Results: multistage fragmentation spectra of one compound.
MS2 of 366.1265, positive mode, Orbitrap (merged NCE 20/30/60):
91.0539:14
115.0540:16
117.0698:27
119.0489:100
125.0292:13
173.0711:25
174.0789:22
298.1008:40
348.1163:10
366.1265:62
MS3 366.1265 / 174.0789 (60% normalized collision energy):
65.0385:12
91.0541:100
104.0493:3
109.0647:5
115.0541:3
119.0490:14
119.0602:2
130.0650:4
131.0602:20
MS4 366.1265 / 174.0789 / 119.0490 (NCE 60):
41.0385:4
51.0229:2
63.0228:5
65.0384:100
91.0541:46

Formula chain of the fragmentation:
C20H20N3O2S+, minus C10H10NOS gives C10H10N2O+
Q: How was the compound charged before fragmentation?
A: [M+H]+
Q: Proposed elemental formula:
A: C20H19N3O2S
Q: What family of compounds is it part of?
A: Anilides
Q: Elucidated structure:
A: Cc1ccccc1-c1nnc(CSc2ccc(NC(=O)C3CC3)cc2)o1
Q: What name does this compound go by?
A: N-[4-({[5-(2-METHYLPHENYL)-1,3,4-OXADIAZOL-2-YL]METHYL}SULFANYL)PHENYL]CYCLOPROPANECARBOXAMIDE
